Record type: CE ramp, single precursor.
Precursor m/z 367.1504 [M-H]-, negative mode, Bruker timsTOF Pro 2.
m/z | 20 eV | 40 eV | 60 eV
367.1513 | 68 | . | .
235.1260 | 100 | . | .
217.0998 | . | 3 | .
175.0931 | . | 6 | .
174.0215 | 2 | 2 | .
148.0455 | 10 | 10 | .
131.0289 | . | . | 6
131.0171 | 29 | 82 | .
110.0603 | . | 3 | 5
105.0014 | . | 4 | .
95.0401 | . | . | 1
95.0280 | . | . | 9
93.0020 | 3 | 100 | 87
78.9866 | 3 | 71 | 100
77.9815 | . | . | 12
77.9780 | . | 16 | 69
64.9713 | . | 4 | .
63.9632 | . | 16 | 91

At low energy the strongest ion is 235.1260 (C13H16FN2O-), but at high energy 78.9866 (CH3O2S-) outgrows it.
FORMULA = C18H25FN2O3S
SMILES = C(=O)(NC1CCCS(=O)(=O)C1)N1CCCC1(C)Cc1ccc(F)cc1
